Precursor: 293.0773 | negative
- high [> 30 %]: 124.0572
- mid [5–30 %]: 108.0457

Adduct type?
[M-H]-
Composition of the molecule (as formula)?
C14H15FN2O2S
Formula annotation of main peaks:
124.0572 C7H7FN-
Identify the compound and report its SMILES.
Cc1cc(CSCC(=O)Nc2ccc(C)c(F)c2)on1
Which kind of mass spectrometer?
Bruker timsTOF Pro 2
CE:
20 eV
CCS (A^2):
176.9
